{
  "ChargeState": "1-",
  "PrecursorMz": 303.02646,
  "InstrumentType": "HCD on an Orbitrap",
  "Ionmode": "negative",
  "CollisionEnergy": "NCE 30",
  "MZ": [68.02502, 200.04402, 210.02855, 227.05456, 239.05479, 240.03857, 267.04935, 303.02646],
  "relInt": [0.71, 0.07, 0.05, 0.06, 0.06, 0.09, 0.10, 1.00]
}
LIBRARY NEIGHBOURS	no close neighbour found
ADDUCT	[M-H]-
FORMULA	C11H8ClF3N4O
PRECURSOR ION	C11H7ClF3N4O-
NEUTRAL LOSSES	ClH (hydrogen chloride) to 267.04935
SMILES	O=C(CCl)Nc1cc(C(F)(F)F)ccc1-n1cncn1
